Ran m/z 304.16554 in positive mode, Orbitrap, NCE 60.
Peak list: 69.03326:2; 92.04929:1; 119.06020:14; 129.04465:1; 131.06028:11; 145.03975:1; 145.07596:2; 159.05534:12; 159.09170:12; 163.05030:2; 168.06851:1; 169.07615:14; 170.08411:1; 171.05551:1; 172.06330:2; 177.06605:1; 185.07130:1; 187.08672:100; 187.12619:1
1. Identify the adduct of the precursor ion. [M+H]+
2. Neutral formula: C16H21N3O3
3. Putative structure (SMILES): CCCn1c(=O)c(CCCOC(=O)NC)nc2ccccc21
4. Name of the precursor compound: Bamaquimast
